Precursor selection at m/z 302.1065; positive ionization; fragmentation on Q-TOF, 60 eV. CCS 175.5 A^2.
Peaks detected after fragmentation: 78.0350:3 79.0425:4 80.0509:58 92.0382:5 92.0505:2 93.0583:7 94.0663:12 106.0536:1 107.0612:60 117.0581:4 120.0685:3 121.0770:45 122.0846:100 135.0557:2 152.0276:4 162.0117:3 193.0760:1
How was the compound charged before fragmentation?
[M+H]+
Composition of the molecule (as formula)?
C16H16ClN3O
Structure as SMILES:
CN(C)c1cc(C(=O)N2CCc3c(Cl)cccc32)ccn1
State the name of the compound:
4-(4-chloro-2,3-dihydro-1H-indole-1-carbonyl)-N,N-dimethylpyridin-2-amine
